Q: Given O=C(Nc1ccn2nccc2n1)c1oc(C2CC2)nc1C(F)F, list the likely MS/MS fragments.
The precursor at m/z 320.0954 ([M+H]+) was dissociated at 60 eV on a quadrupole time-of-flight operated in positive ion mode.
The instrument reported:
67.030 = 7 / 79.030 = 7 / 80.051 = 10 / 83.029 = 14 / 84.056 = 9 / 91.030 = 19 / 103.030 = 6 / 107.024 = 7 / 110.040 = 11 <C6H5FN+> / 118.040 = 100 <C6H4N3+> / 130.044 = 42 / 134.036 = 19 / 136.051 = 13 / 157.052 = 40 / 158.072 = 6 / 161.046 = 72 <C7H5N4O+>
Ion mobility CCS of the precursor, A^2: 176.7
